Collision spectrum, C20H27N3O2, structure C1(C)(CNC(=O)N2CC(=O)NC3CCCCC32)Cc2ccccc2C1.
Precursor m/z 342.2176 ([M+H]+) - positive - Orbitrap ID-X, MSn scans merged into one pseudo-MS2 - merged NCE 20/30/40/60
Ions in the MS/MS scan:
DOMINANT:
56.0130 [C2H2NO+] 81.0697 [C6H9+] 98.0963 [C6H12N+] 101.0344 [C3H5N2O2+] 127.1228 [C7H15N2+] 153.1021 [C8H13N2O+] 155.1177 [C8H15N2O+] 181.0971 [C9H13N2O2+] 342.2172 [C20H28N3O2+]
INTERMEDIATE:
53.0385 [C4H5+] 56.0494 [C3H6N+] 73.0395 [C2H5N2O+] 79.0541 [C6H7+] 96.0806 [C6H10N+] 110.0963 [C7H12N+] 138.0913 [C8H12NO+]
MINOR:
42.0338 [C2H4N+] 117.0697 [C9H9+] 124.0756 [C7H10NO+] 145.1011 [C11H13+]
